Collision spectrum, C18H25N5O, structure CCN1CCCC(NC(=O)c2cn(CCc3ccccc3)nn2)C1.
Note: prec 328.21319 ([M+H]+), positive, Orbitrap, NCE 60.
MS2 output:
dominant (above 30% of base peak) | 84.08048 [C5H10N+] 112.11177 [C7H14N+]
intermediate (5-30%) | 55.05413 [C4H7+] 56.04932 [C3H6N+] 91.05386 [C7H7+] 105.06942 [C8H9+]
